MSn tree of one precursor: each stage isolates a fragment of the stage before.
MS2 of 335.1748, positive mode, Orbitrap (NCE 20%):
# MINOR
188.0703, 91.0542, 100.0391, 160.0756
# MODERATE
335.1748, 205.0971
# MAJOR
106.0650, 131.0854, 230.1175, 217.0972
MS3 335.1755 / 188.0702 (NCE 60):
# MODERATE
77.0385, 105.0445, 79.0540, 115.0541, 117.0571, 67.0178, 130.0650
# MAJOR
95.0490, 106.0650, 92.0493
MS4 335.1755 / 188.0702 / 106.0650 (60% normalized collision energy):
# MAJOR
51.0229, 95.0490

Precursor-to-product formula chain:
C21H23N2O2+, minus C10H13N gives C11H10NO2+, minus C4H2O2 gives C7H8N+
ADDUCT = [M+H]+
FORMULA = C21H22N2O2
SMILES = O=C(NCC1CC1c1ccccc1)C1CC(=O)N(c2ccccc2)C1
